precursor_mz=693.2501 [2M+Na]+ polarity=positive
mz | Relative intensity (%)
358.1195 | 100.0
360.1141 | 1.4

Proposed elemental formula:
C16H21N3O3S
What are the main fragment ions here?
358.1195 C16H21N3NaO3S+
Instrument:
Bruker timsTOF Pro 2
Which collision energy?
20 eV
CCS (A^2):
261.9
